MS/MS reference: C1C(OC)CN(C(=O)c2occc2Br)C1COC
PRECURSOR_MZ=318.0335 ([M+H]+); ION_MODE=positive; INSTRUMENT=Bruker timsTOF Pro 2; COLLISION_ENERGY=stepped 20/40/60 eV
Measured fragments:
318.034:15 [C12H17BrNO4+] 286.008:60 [C11H13BrNO3+]
253.982:5 [C10H9BrNO2+] 207.090:3 [C11H13NO3+]
185.955:3 [C6H5BrNO+] 172.924:100 [C5H2BrO2+]
172.097:3 [C8H14NO3+] 158.944:4
144.929:5 [C4H2BrO+] 140.071:2 [C7H10NO2+]
128.934:4 [C4H2Br+] 116.934:16 [C3H2Br+]
97.065:4 [C6H9O+]
